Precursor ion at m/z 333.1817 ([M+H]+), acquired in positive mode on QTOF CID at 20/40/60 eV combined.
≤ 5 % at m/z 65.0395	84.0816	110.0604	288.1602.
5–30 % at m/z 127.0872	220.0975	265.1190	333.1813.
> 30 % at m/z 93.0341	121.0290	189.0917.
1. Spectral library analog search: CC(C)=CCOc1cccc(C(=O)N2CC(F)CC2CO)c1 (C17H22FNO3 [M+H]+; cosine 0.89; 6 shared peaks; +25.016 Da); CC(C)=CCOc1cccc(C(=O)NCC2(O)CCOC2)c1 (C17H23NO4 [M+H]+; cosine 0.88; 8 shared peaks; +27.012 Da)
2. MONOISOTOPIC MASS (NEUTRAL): 332.1736
3. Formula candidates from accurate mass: C13H27F3N2O2S (-0.3 ppm), C19H20N6 (-1.6 ppm), C18H24N2O4 (+2.5 ppm), C16H29O5P (-2.5 ppm), C13H25ClN6O2 (+5.0 ppm); 36 CHNOPSFCl formulas within 10 ppm
4. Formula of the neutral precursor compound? C18H24N2O4
5. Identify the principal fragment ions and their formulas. 189.0917 C12H13O2+, 121.0290 C7H5O2+, 93.0341 C6H5O+
6. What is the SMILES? CC(C)=CCOc1cccc(C(=O)N2CCCC(O)(C(N)=O)C2)c1
